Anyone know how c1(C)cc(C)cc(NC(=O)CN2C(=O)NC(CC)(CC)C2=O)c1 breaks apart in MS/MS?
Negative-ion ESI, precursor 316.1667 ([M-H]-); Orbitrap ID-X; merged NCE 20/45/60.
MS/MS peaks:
s [>30%]:
41.9980 [CNO-] 316.1645 [C17H22N3O3-]
m [5-30%]:
120.0809 [C8H10N-] 125.0346 [C5H5N2O2-] 155.0813 [C7H11N2O2-] 177.1019 [C10H13N2O-] 203.0810 [C11H11N2O2-] 272.1021 [C14H14N3O3-] 287.1257 [C15H17N3O3-]
w [<5%]:
108.0082 [C5H2NO2-] 169.0969 [C8H13N2O2-] 175.0863 [C10H11N2O-]
